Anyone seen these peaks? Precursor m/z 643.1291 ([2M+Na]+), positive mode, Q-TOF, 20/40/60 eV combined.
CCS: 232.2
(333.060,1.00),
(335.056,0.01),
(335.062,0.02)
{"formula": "C12H14ClF3N2O2", "precursor_ion": "C24H28Cl2F6N4NaO4+"}
